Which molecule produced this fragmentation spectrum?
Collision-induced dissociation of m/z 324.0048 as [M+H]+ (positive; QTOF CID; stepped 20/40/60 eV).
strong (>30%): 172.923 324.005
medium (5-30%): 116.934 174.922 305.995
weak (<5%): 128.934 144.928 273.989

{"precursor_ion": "C11H13BrF2NO3+", "neutral_losses": "H2O (water) to 305.995", "formula": "C11H12BrF2NO3", "groups": "amide; alcohol; piperidine; furan; aryl bromide", "smiles": "O=C(c1occc1Br)N1CCC(F)(F)C(CO)C1", "name": "[1-(3-bromofuran-2-carbonyl)-4,4-difluoropiperidin-3-yl]methanol"}
